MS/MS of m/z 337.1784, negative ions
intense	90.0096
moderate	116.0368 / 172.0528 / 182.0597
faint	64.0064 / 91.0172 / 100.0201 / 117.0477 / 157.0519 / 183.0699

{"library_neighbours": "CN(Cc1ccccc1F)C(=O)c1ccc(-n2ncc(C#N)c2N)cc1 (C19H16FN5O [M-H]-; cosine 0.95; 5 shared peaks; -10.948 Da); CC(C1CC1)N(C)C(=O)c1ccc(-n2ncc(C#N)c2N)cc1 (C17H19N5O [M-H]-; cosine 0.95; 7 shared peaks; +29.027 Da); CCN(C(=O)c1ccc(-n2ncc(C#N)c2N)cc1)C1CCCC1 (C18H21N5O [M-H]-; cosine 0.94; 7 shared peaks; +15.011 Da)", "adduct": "[M-H]-", "formula": "C18H22N6O", "precursor_ion": "C18H21N6O-", "fragments": "90.0096 C4N3-", "smiles": "N#Cc1cnn(-c2ccc(C(=O)NCCN3CCCCC3)cc2)c1N", "instrument": "Bruker timsTOF Pro 2", "collision_energy": "60 eV", "ccs": "197.3"}
